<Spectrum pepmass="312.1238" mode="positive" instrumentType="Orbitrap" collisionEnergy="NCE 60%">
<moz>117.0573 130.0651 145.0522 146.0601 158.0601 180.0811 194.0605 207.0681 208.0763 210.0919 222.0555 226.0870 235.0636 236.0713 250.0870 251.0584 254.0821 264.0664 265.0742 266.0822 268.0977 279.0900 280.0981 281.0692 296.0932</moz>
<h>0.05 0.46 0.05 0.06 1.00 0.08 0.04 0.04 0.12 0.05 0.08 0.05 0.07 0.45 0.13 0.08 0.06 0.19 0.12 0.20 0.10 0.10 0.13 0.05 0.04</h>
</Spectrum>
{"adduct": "[M+H]+", "formula": "C18H17NO4", "fragments": "266.0822 C16H12NO3+; 236.0713 C15H10NO2+; 158.0601 C10H8NO+", "rdbe": "11", "smiles": "COc1cc(OC)c(C=C2C(=O)Nc3ccccc32)c(OC)c1"}
